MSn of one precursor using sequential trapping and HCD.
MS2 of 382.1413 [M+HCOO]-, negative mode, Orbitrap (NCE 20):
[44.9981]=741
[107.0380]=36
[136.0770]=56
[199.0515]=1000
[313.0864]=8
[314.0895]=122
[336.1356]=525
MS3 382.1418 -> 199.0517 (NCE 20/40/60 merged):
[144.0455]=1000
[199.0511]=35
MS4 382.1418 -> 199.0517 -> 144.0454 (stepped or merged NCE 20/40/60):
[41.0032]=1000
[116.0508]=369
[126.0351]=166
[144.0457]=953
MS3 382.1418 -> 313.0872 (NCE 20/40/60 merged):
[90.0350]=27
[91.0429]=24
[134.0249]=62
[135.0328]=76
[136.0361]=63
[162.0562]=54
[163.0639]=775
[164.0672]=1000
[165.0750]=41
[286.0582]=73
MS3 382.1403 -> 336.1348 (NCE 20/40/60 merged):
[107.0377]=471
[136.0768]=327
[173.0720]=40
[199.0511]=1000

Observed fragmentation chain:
C20H20N3O5- -(C9H13NO3)-> C11H7N2O2- -(C2HNO)-> C9H6NO-
C20H20N3O5- -(CH2O2)-> C19H18N3O3-
- Determine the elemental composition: C19H19N3O3
- Give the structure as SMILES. CCOc1ccc(NC(=O)NCc2ccnc(-c3ccco3)c2)cc1
